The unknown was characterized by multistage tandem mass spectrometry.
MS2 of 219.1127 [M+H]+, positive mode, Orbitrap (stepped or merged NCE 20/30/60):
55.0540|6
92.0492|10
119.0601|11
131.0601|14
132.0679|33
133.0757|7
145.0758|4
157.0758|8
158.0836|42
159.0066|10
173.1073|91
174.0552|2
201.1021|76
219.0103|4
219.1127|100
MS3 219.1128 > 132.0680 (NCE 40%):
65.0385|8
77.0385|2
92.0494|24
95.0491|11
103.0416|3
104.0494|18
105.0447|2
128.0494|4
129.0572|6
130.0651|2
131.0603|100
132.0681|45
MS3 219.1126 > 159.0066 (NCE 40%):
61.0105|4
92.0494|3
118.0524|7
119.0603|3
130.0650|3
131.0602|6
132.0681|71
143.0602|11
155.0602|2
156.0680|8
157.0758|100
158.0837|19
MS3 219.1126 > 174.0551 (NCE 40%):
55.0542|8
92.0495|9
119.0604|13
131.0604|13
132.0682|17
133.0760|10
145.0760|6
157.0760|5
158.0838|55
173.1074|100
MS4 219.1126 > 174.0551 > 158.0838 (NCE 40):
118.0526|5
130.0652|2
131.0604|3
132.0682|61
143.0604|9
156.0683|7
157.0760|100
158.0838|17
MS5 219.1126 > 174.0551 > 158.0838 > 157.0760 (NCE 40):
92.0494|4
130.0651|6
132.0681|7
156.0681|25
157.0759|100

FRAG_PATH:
C12H15N2O2+ -(C4H7O2)-> C8H8N2+
C12H15N2O2+ -(C2H7N)-> C10H8NO2+
1. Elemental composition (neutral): C12H14N2O2
2. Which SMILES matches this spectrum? C(c1nc2ccccc2[nH]1)C(C)(C)C(=O)O
